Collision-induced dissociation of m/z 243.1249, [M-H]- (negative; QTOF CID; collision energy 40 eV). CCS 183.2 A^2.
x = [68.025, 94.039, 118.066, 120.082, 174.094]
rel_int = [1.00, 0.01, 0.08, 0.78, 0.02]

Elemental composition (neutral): C13H16N4O
Key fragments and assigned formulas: 120.082 C8H10N-, 118.066 C8H8N-, 68.025 C2H2N3-
What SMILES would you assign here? Cc1ccc(NC(=O)C(C)n2cncn2)cc1C
